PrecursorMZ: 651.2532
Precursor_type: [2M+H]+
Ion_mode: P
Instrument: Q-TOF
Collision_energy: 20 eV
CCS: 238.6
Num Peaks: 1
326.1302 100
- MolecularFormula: C18H16FN3O2
